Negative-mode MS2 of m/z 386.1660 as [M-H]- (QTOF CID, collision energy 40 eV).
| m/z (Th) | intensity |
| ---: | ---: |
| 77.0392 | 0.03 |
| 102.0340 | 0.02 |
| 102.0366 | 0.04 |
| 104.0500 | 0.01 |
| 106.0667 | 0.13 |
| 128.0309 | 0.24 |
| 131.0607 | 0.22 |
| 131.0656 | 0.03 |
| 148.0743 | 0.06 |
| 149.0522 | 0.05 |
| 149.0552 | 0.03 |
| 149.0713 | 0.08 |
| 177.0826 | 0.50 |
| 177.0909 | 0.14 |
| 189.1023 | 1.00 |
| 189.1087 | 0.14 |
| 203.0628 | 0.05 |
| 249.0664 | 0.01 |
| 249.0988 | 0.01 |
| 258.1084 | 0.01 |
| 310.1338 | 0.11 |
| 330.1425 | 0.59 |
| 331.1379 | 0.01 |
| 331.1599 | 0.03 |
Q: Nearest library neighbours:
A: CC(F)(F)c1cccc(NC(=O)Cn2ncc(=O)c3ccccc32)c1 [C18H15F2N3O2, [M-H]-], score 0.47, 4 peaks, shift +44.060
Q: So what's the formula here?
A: C21H23F2N3O2
Q: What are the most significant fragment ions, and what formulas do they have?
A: 330.1425 C18H18F2N3O-; 189.1023 C11H13N2O-; 177.0826 C10H10FN2-
Q: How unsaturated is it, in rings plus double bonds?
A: 11
Q: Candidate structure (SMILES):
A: CCC(=O)N(C)c1ccccc1C(=O)NC1CCN(c2c(F)cccc2F)C1
